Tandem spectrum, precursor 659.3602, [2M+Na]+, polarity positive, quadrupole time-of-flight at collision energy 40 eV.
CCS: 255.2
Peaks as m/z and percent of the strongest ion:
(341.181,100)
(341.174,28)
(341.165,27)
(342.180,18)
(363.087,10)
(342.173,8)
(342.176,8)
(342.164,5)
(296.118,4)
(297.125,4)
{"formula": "C17H23FN4O"}
